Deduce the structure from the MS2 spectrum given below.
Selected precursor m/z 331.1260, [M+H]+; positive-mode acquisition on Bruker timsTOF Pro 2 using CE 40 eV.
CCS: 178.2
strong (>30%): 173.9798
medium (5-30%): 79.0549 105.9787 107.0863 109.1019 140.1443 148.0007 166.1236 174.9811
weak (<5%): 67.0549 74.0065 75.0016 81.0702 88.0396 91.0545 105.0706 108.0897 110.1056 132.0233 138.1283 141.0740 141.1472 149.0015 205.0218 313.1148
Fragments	173.9798 C4H4N3OS2+; 166.1236 C10H16NO+; 148.0007 C3H6N3S2+; 140.1443 C9H18N+; 109.1019 C8H13+; 107.0863 C8H11+; 81.0702 C6H9+; 79.0549 C6H7+
Formula	C13H22N4O2S2
Smiles	CSc1nsc(NC(=O)N(C)CC2(O)CCCCCC2)n1
